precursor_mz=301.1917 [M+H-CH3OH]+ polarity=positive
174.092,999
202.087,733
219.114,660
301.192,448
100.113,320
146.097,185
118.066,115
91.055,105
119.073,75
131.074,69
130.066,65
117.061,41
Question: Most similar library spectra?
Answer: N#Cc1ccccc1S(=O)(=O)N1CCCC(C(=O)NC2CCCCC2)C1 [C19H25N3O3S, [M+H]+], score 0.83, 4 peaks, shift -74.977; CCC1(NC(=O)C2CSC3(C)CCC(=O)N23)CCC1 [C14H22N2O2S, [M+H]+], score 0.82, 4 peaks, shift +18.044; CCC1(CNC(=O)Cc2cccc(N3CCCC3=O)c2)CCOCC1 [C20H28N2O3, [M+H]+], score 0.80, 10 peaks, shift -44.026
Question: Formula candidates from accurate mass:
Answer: C19H28N2O3 (+1.9 ppm), C9H26F2N8O3 (+3.1 ppm), C19H28F4 (-6.2 ppm); 18 CHNOPSFCl formulas within 10 ppm
Question: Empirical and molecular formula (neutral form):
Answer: C19H28N2O3
Question: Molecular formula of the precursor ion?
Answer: C18H25N2O2+
Question: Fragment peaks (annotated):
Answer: 219.114 C12H15N2O2+; 202.087 C12H12NO2+; 174.092 C11H12NO+
Question: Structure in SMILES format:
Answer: CCC(CC)(CNC(=O)Cc1cccc(N2CCCC2=O)c1)OC
Question: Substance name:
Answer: N-(2-ethyl-2-methoxybutyl)-2-[3-(2-oxopyrrolidin-1-yl)phenyl]acetamide
Question: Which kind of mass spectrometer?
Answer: Bruker timsTOF Pro 2
Question: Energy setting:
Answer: 20/40/60 eV combined
Question: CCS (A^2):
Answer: 171.3
